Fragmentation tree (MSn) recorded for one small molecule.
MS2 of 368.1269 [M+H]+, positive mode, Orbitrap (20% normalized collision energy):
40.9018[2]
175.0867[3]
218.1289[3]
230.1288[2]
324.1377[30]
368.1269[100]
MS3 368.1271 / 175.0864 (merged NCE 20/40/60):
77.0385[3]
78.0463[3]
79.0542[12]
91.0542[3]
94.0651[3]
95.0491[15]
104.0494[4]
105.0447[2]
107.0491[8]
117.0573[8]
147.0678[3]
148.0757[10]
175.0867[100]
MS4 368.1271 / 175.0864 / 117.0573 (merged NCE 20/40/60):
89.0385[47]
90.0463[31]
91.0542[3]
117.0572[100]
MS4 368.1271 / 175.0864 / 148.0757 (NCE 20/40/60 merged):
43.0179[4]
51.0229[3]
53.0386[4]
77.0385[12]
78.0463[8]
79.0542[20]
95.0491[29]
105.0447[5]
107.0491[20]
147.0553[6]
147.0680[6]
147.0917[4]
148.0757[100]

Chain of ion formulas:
C16H22N3O5S+, minus C6H11NO4S gives C10H11N2O+, minus CHN gives C9H10NO+
{"formula": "C16H21N3O5S", "smiles": "Cc1ccc2oc(N3CCN(CCS(=O)(=O)CC(=O)O)CC3)nc2c1"}
